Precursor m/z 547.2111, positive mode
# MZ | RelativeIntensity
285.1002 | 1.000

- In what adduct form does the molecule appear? [2M+Na]+
- Formula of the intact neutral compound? C17H14N2O
- MS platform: Bruker timsTOF Pro 2
- Energy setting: 20 eV
- Collision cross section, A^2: 235.1
